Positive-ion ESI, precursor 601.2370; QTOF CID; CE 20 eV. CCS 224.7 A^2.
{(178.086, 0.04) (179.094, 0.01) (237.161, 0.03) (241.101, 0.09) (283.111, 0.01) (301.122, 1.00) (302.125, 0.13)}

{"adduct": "[2M+H]+", "neutral_mass": "300.1144", "formula": "C13H20N2O4S", "precursor_ion": "C26H41N4O8S2+", "fragments": "178.086 C10H12NO2+", "smiles": "CCN(C)S(=O)(=O)Nc1ccc(C(C)CC(=O)O)cc1"}
